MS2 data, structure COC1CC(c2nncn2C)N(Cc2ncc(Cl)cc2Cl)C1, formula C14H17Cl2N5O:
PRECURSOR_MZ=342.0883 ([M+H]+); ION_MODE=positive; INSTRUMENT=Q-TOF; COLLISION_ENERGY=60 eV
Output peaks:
123.996 / 276; 125.003 / 164; 132.961 / 47; 147.972 / 27; 159.972 / 999; 227.014 / 50
CCS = 174.5
